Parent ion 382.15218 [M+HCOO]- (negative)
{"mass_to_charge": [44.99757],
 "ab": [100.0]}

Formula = C18H19N5O2
Groups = amide; benzene ring
Smiles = O=C(Cn1cccc1)N1CC(n2cc(COc3ccccc3)nn2)C1
Instrument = Orbitrap ID-X
Collision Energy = NCE 60%
